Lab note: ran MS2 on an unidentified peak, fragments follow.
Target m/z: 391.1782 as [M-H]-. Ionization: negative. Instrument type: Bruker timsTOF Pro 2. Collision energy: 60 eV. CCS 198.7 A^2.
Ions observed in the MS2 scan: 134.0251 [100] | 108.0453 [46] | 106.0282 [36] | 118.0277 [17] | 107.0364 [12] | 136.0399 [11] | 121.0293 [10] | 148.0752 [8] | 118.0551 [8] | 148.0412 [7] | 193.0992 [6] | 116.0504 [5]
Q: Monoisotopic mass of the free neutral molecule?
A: 392.1848
Q: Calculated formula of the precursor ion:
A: C22H23N4O3-
Q: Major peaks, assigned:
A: 193.0992 C10H13N2O2-, 148.0412 C8H6NO2-, 136.0399 C7H6NO2-, 134.0251 C7H4NO2-, 121.0293 C7H5O2-, 118.0551 C7H6N2-, 108.0453 C6H6NO-, 106.0282 C6H4NO-
Q: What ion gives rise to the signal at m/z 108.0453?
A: C6H6NO-
Q: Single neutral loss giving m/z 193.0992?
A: C12H10N2O
Q: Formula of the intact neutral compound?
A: C22H24N4O3
Q: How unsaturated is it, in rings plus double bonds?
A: 13
Q: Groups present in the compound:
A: amide, tertiary amine, nitrile, benzene ring
Q: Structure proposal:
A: N#Cc1ccc(CN2CCCN(CC(=O)Nc3ccc4c(c3)OCO4)CC2)cc1
